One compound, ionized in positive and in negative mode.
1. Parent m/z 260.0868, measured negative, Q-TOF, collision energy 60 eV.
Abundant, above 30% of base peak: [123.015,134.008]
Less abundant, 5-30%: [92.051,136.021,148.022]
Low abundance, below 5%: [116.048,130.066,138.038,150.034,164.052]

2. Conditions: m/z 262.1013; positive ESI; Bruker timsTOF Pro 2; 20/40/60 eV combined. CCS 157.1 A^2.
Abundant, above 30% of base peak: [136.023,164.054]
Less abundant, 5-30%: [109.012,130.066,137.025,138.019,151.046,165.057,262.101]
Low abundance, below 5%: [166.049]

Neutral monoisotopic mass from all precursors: 261.0941 from 260.0868 as [M-H]-, 261.0940 from 262.1013 as [M+H]+.
1. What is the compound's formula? C13H15N3OS
2. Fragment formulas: from the [M+H]+ precursor, 164.054 C9H10NS+; 151.046 C8H9NS+; 136.023 C7H6NS+; 130.066 C9H8N+; 109.012 C6H5S+
3. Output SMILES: N#CCCNC(=O)CN1CCSc2ccccc21
